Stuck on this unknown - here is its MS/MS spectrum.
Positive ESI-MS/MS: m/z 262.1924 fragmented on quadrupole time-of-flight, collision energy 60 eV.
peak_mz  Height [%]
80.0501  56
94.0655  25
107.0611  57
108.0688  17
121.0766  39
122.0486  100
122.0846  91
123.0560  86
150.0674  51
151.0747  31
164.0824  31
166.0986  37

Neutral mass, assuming [M+H]+: 262.1924 - 1.0073 = 261.1851 Da.
Tolerance 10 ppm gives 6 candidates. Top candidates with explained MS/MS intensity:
C12H24FN3O2 -0.5 ppm, 0%
C15H23N3O +3.9 ppm, 100%
C8H20FN9 +9.8 ppm, 30%
Discriminating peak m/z 122.0486: C15H23N3O explains as C6H6N2O+; C8H20FN9 has no candidate.
C15H23N3O (+3.9 ppm, RDBE 6) gives the best fit to the product ions.
Fragment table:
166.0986 C8H12N3O+, loss of C7H12
164.0824 C8H10N3O+, loss of C7H14
151.0747 C7H9N3O+, loss of C8H15
150.0674 C7H8N3O+, loss of C8H16
122.0846 C7H10N2+, loss of C8H14NO
122.0486 C6H6N2O+, loss of C9H18N
121.0766 C7H9N2+, loss of C8H15NO
107.0611 C6H7N2+, loss of C9H17NO
80.0501 C5H6N+, loss of C10H18N2O
Here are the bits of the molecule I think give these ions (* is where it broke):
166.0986 *N(*)C(=O)c1ccnc(N(C)C)c1
164.0824 *N(*)C(=O)c1ccnc(N(C)C)c1
122.0846 *c1ccnc(N(C)C)c1
121.0766 *c1ccnc(N(C)C)c1
What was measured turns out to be C1(C)(C)CCC(C)N1C(=O)c1ccnc(N(C)C)c1, i.e. C15H23N3O.
